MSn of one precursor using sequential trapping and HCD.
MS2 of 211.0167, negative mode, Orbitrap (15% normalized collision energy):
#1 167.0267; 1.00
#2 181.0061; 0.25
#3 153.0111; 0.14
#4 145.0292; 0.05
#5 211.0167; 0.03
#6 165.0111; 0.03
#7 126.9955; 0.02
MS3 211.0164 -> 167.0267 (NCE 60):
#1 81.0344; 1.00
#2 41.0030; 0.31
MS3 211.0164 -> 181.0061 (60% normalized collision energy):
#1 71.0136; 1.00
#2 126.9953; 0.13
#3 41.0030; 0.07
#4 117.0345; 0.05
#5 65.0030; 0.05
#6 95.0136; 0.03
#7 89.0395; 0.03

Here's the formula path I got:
C10H8ClO3- -(CO2)-> C9H8ClO-
C10H8ClO3- -(CH2O)-> C9H6ClO2-
Question: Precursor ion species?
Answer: [M-H]-
Question: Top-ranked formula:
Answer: C10H9ClO3
Question: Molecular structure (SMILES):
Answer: O=C(O)C1CCOc2ccc(Cl)cc21
